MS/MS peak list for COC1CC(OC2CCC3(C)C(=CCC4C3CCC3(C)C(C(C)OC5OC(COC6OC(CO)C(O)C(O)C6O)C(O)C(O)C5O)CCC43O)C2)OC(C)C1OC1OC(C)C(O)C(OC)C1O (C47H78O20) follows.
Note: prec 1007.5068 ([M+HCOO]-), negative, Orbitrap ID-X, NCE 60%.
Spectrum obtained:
71.0135 = 100; 85.0289 = 39; 101.0239 = 43
